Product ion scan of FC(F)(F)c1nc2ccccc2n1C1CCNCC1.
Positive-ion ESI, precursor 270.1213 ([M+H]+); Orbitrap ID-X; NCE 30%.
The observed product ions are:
42.0336|2 C2H4N+
55.0540|5 C4H7+
56.0492|21 C3H6N+
70.0396|3
82.0647|3 C5H8N+
84.0803|100 C5H10N+
187.0473|3 C8H6F3N2+
195.0725|4 C10H9F2N2+
222.0836|12 C11H10F2N3+
250.1147|29 C13H14F2N3+
270.1213|23 C13H15F3N3+
